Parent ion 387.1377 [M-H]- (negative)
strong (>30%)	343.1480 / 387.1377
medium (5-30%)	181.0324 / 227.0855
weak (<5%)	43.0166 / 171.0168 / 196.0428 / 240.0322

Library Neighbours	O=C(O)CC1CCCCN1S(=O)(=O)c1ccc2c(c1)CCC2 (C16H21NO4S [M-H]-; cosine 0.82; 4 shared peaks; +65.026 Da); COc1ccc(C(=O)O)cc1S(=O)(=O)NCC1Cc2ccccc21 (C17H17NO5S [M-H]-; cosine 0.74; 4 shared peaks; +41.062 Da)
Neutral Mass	388.1457
Formula	C20H24N2O4S
Fragments	343.1480 C19H23N2O2S-; 227.0855 C10H15N2O2S-; 196.0428 C9H10NO2S-; 181.0324 C9H9O2S-
Neutral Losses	CO2 (carbon dioxide) to 343.1480
Rdbe	10
Smiles	CN(C)C(CNS(=O)(=O)c1cc(C(=O)O)cc2c1CCC2)c1ccccc1
Instrument	Orbitrap ID-X
Collision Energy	NCE 20%
